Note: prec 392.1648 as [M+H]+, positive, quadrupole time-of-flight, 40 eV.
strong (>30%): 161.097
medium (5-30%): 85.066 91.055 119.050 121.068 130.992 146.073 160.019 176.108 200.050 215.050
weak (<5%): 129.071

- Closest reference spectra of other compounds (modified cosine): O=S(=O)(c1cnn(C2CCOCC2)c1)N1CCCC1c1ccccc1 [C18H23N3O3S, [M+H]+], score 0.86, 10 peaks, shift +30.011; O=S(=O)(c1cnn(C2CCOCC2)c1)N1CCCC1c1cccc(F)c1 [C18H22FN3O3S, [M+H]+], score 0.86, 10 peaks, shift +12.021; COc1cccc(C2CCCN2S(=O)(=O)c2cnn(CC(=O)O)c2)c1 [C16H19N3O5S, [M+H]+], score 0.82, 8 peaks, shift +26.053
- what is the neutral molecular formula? C19H25N3O4S
- Substructure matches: methoxy, sulfonamide, benzene ring, pyrrolidine, pyrazole
- Common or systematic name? 4-{[2-(3-methoxyphenyl)pyrrolidin-1-yl]sulfonyl}-1-(oxan-4-yl)-1H-pyrazole
- Report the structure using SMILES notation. COc1cccc(C2CCCN2S(=O)(=O)c2cnn(C3CCOCC3)c2)c1
